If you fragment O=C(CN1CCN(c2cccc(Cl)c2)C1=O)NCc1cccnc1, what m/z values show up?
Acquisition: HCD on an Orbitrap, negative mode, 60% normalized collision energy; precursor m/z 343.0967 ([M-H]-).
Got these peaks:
m/z 41.9981 [100] = CNO-; 70.0294 [10] = C3H4NO-; 82.0293 [18] = C4H4NO-; 97.0039 [71] = C3HN2O2-; 126.0111 [16] = C6H5ClN-; 189.0538 [12]; 190.0615 [45] = C9H8N3O2-
